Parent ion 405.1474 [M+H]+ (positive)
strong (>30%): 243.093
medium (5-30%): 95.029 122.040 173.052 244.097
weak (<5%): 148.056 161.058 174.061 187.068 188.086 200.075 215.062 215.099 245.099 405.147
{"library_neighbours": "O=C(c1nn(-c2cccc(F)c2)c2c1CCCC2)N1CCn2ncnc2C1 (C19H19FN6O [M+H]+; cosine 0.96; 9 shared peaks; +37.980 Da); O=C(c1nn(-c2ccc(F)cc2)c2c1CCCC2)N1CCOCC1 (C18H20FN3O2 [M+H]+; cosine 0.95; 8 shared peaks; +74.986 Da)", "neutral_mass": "404.1397", "formula": "C21H17FN6O2", "smiles": "c1(F)ccc(-n2nc(C(=O)Oc3ccc(-n4cnnn4)cc3)c3c2CCCC3)cc1", "instrument": "Bruker timsTOF Pro 2", "collision_energy": "stepped 20/40/60 eV", "ccs": "207.5"}
